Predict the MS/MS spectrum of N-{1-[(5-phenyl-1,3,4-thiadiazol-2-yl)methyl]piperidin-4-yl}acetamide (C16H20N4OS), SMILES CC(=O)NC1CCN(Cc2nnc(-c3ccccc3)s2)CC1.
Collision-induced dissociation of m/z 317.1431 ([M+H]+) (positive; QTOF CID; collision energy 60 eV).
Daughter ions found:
short, <5%	113.1078 [C6H13N2+] / 98.0609 [C5H8NO+] / 155.1189 [C8H15N2O+]
medium, 5-30%	126.0919 [C7H12NO+] / 96.0821 [C6H10N+]
tall, >30%	112.0767 [C6H10NO+] / 70.0666 [C4H8N+]
CCS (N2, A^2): 178.7
